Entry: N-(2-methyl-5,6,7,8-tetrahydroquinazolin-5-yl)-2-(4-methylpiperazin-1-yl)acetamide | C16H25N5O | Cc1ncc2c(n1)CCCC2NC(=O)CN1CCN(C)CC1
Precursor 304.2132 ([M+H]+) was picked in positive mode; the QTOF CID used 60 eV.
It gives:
70.066/9
77.039/72
78.034/5
79.055/100
80.049/2
83.061/3
97.076/2
98.084/27
106.066/50
113.108/17
118.066/5
120.082/32
128.051/4
130.065/3
131.061/4
132.069/36
145.077/29
147.093/88
